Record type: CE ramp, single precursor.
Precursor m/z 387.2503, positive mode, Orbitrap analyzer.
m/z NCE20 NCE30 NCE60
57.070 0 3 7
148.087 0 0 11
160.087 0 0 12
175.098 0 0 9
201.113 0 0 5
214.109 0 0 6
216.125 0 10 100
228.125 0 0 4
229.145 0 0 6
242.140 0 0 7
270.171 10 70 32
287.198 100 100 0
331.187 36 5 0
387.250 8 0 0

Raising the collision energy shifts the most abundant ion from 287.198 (C15H23N6+) to 216.125 (C11H14N5+).
- How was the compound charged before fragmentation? [M+H]+
- Which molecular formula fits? C20H30N6O2
- Give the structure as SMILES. Cc1nn(-c2nccnc2N2CCC(NC(=O)OC(C)(C)C)CC2)c(C)c1C
